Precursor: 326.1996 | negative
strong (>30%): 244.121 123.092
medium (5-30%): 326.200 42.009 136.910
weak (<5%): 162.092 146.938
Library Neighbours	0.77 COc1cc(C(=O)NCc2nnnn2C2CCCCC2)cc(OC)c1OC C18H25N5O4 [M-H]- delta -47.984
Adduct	[M-H]-
Neutral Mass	327.2059
Formula	C18H25N5O
Fragments	244.121 C12H14N5O-, 162.092 C10H12NO-
Smiles	O=C(CCCc1ccccc1)NCc1nnnn1C1CCCCC1
Instrument	Orbitrap ID-X
Collision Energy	NCE 30%
